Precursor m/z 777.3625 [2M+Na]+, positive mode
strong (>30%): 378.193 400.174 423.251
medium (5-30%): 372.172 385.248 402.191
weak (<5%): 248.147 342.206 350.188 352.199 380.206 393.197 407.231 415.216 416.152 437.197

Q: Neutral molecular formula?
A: C21H23N5O2
Q: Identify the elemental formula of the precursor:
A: C42H46N10NaO4+
Q: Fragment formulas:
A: 400.174 C21H23N5NaO2+
Q: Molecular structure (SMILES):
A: COc1cccc(C2CC(N(C)C(=O)Cn3nnc(-c4ccccc4)n3)C2)c1
Q: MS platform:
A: Bruker timsTOF Pro 2
Q: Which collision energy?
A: 20 eV
Q: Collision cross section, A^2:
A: 276.4
